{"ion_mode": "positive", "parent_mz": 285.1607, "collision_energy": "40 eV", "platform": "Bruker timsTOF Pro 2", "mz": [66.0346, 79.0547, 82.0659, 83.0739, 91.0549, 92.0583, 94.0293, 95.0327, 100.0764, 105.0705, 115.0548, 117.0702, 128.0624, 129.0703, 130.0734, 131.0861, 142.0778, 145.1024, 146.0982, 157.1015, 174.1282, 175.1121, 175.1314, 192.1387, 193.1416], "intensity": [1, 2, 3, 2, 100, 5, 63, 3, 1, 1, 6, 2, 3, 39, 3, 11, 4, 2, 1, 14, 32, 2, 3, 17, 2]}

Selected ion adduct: [M+H]+
Molecular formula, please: C17H20N2O2
Structural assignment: O=C(c1ccc[nH]1)N1CCCC1(CO)Cc1ccccc1
Common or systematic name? [2-benzyl-1-(1H-pyrrole-2-carbonyl)pyrrolidin-2-yl]methanol
